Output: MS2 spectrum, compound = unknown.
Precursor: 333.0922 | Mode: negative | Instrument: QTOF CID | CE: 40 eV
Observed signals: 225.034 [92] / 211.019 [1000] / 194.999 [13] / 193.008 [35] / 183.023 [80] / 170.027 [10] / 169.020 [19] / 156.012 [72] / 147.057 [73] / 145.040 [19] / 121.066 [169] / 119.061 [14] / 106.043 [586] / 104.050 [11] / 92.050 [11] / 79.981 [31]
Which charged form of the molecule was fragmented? [M-H]-
What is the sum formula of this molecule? C16H18N2O4S
Structure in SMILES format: COc1cccc(CC(=O)NCc2cccc(S(N)(=O)=O)c2)c1
What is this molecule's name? 2-(3-methoxyphenyl)-N-[(3-sulfamoylphenyl)methyl]acetamide
